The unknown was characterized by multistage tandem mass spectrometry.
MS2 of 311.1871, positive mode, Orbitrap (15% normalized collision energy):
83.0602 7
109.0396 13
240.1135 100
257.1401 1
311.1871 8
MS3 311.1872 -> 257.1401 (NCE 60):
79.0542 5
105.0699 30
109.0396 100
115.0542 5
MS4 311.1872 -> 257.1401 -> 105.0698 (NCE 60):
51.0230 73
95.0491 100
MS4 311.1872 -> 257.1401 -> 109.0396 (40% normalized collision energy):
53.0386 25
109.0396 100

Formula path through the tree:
C18H23N4O+ -(C4H6)-> C14H17N4O+ -(C6H8N4O)-> C8H9+
C18H23N4O+ -(C4H6)-> C14H17N4O+ -(C9H12N2)-> C5H5N2O+
Adduct	[M+H]+
Formula	C18H22N4O
Smiles	Cn1cc(C(=O)Nc2ccc(C3CC3NCC3CC3)cc2)cn1
